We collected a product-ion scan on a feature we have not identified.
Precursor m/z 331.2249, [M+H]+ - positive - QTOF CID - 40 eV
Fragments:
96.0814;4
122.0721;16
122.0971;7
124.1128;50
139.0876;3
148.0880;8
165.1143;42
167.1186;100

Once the [M+H]+ adduct is accounted for, M = 331.2249 - 1.0073 = 330.2176 Da.
Formula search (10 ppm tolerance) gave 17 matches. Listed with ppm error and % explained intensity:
C14H27FN6O2 -1.0 ppm, 100%
C17H26N6O +2.5 ppm, 100%
C15H31N4O2P -2.5 ppm, 100%
Equal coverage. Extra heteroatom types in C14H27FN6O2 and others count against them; C17H26N6O stands (+2.5 ppm, RDBE 8).
Peak-by-peak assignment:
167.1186 C9H15N2O+, loss of C8H12N4
165.1143 C8H13N4+, loss of C9H14N2O
148.0880 C8H10N3+, loss of C9H17N3O
124.1128 C8H14N+, loss of C9H13N5O
122.0721 C6H8N3+, loss of C11H19N3O
Interpreted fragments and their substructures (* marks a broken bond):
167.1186 *C(=O)NC1CCN(C2CC2)CC1
165.1143 *N1CCN(c2cccnn2)CC1
148.0880 *CCN(CC*)c1cccnn1
124.1128 *C1CCN(C2CC2)CC1
Annotation: O=C(NC1CCN(C2CC2)CC1)N1CCN(c2cccnn2)CC1, C17H26N6O
